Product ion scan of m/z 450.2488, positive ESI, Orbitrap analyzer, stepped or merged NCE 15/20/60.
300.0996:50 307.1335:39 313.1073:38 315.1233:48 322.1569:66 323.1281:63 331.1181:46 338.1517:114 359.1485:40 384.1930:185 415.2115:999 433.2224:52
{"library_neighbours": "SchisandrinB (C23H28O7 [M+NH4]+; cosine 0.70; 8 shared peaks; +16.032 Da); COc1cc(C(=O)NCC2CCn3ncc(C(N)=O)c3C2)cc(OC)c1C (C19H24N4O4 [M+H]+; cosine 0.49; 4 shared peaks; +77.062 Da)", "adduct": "[M+NH4]+", "neutral_mass": "432.2148", "candidate_formulas": "C24H32O7 (+0.4 ppm), C23H30F2N4S (-2.2 ppm), C18H33N4O6P (+2.8 ppm), C16H35F2N4O3PS (+3.3 ppm); 64 CHNOPSFCl formulas within 5 ppm", "formula": "C24H32O7", "fragments": "433.2224 C24H33O7+, 415.2115 C24H31O6+, 384.1930 C23H28O5+, 359.1485 C20H23O6+, 331.1181 C18H19O6+, 323.1281 C20H19O4+, 315.1233 C18H19O5+, 300.0996 C17H16O5+", "groups": "alcohol; methoxy; benzene ring", "name": "Schisandrin", "smiles": "COc1cc2c(c(OC)c1OC)-c1c(cc(OC)c(OC)c1OC)CC(C)(O)C(C)C2", "reported_from": "Schisandra chinensis, Schisandra rubriflora, Schisandra sphenanthera and 10 more"}
